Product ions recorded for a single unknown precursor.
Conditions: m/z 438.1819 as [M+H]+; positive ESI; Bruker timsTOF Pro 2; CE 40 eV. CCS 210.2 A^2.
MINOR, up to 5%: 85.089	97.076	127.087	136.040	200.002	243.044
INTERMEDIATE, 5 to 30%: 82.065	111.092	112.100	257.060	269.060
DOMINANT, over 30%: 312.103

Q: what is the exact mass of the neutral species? 437.1733. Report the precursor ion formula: C19H28N5O5S+. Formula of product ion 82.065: C5H8N+. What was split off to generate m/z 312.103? C6H10N2O. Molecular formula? C19H27N5O5S. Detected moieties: tertiary amine; nitro; sulfonamide; benzene ring. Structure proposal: C(c1noc(C(C)(C)C)n1)N1CCCN(S(=O)(=O)c2ccc([N+](=O)[O-])c(C)c2)CC1.
